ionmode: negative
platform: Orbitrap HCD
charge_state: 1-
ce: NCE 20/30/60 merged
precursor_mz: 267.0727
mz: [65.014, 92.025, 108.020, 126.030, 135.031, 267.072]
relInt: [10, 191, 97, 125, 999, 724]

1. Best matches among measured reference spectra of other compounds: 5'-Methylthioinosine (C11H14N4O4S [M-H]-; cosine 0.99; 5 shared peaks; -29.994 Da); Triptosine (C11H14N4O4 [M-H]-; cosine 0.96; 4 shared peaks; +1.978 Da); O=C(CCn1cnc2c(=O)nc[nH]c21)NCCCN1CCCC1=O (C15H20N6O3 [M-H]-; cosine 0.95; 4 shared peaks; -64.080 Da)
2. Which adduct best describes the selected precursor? [M-H]-
3. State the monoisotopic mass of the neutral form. 268.0808
4. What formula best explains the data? C10H12N4O5
5. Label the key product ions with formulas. 135.031 C5H3N4O-
6. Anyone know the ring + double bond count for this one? 7
7. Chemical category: Purine nucleosides
8. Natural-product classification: Carbohydrates; Nucleosides; Purine nucleos(t)ides
9. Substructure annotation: alcohol; imidazole; pyrimidine
10. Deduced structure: O=c1nc[nH]c2c1ncn2C1OC(CO)C(O)C1O
11. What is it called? inosine
12. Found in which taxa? Homo sapiens, Fritillaria thunbergii, Escherichia coli and 10 more
